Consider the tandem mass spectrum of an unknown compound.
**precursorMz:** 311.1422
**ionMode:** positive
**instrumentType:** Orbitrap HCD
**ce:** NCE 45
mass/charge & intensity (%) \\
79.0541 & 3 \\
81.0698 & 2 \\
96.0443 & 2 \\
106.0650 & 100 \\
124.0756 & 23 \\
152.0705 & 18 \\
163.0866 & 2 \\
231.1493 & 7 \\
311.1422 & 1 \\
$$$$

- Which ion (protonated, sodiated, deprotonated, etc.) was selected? [M+H]+
- Chemical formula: C15H22N2O3S
- Enter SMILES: CCc1cccnc1C(=O)N1CCCC(S(C)(=O)=O)CC1
